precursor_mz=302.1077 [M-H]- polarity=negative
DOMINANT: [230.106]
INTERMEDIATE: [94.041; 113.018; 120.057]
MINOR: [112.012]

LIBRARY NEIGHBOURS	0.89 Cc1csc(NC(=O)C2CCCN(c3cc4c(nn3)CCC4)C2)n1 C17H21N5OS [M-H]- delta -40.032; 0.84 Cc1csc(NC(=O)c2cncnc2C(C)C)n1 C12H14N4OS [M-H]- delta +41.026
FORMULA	C14H17N5OS
FRAGMENTS	120.057 C6H6N3-; 113.018 C4H5N2S-; 94.041 C4H4N3-
NAME	N-(5-methyl-1,3-thiazol-2-yl)-1-(pyrazin-2-yl)piperidine-3-carboxamide
SMILES	Cc1cnc(NC(=O)C2CCCN(c3cnccn3)C2)s1
INSTRUMENT	Bruker timsTOF Pro 2
COLLISION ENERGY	40 eV
CCS	176.3
